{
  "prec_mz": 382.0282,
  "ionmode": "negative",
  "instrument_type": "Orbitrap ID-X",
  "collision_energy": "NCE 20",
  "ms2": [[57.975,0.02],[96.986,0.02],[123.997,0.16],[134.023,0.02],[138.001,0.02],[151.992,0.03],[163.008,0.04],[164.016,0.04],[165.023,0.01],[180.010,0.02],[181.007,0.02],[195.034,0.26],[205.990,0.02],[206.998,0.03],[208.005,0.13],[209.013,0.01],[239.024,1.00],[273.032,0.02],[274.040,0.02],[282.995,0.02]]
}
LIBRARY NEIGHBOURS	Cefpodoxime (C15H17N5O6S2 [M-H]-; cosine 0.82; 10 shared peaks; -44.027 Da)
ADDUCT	[M-H]-
FORMULA	C13H13N5O5S2
FRAGMENTS	239.024 C8H7N4O3S-, 164.016 C6H4N4S-, 123.997 C4H2N3S-
CLASS	Beta lactams
GROUPS	carboxylic acid; amide; lactam; thioether; thiazole
NAME	ceftizoxime
SMILES	CON=C(C(=O)NC1C(=O)N2C(C(=O)O)=CCSC12)c1csc(N)n1
